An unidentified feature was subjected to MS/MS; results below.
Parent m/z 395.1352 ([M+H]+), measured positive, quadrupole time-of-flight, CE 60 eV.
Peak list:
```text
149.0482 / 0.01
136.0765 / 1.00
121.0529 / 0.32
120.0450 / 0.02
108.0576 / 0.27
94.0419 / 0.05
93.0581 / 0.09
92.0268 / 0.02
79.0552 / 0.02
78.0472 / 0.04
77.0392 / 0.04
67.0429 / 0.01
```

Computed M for [M+H]+: 395.1352 - 1.0073 = 394.1279
Elemental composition C20H18N4O5 (+0.5 ppm, RDBE 14), picked from 161 formulas within 10 ppm.
Going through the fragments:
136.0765 C8H10NO+, loss of C12H9N3O4
93.0581 C6H7N+, loss of C14H12N3O5
78.0472 C6H6+, loss of C14H13N4O5
77.0392 C6H5+, loss of C14H14N4O5; phenyl
Assign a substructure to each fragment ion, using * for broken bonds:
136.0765 *CN(*)c1ccc(OC)cc1
93.0581 *Nc1ccc(*)cc1
These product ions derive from COc1ccc(N2CC(C(=O)Nc3ccc(-c4noc(=O)[nH]4)cc3)CC2=O)cc1, molecular formula C20H18N4O5.
